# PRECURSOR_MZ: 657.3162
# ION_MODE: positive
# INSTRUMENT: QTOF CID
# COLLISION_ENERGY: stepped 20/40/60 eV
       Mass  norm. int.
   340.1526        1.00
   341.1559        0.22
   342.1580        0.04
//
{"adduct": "[2M+Na]+", "neutral_mass": "317.1627", "formula": "C18H23NO4"}
